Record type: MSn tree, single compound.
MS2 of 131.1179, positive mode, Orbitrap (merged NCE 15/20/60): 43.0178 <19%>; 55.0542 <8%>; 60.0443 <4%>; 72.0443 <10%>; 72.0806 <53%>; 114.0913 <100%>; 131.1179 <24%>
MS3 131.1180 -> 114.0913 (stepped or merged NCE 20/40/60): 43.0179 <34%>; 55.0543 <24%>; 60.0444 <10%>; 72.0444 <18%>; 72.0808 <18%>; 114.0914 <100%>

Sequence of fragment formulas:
C6H15N2O+ -(H3N)-> C6H12NO+
- Adduct: [M+H]+
- State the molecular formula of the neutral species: C6H14N2O
- How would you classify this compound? Carboximidic acids
- Identify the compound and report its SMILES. CC(=O)NCCCCN
- Compound: N-(4-aminobutyl)acetamide
- Detected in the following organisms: Homo sapiens
